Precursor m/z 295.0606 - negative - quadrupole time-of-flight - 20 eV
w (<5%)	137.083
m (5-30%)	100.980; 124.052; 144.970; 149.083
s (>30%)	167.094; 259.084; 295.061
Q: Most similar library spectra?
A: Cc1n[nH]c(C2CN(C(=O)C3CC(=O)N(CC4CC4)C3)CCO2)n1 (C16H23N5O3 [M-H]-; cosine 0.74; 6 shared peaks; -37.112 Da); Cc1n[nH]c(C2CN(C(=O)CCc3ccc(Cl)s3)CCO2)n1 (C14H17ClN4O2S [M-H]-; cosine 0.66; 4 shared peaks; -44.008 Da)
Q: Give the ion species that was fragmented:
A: [M-H]-
Q: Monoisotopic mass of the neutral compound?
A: 296.0676
Q: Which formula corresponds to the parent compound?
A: C12H13ClN4O3
Q: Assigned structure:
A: Cc1n[nH]c(C2CN(C(=O)c3ccc(Cl)o3)CCO2)n1
